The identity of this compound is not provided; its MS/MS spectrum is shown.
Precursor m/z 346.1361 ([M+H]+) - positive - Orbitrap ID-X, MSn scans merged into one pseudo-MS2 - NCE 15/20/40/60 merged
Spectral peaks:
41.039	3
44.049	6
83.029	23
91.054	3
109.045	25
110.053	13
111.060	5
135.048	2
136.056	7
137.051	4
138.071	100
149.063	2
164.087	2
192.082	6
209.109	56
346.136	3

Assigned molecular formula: C18H17F2N3O2. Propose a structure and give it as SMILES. Cc1cc(N2CCC(NC(=O)Nc3ccc(F)cc3)C2=O)ccc1F. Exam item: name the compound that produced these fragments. 3-[1-(4-FLUORO-3-METHYLPHENYL)-2-OXOPYRROLIDIN-3-YL]-1-(4-FLUOROPHENYL)UREA.
